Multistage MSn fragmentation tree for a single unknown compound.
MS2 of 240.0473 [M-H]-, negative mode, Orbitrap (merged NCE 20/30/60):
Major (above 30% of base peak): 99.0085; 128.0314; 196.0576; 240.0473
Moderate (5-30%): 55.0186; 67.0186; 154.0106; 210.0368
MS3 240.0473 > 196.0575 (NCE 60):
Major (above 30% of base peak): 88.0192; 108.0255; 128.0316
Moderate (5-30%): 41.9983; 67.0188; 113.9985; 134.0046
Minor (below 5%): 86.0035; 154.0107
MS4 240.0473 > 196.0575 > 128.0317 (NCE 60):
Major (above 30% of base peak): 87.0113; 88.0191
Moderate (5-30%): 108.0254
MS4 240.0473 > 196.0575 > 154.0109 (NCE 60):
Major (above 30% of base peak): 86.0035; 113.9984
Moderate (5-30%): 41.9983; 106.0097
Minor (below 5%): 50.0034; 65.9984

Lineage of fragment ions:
C11H8F2NO3- -(CO2)-> C10H8F2NO- -(C4H4O)-> C6H4F2N-
C11H8F2NO3- -(CO2)-> C10H8F2NO- -(C3H6)-> C7H2F2NO-
formula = C11H9F2NO3
smiles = O=C(O)C1CC(=O)N(c2cc(F)cc(F)c2)C1
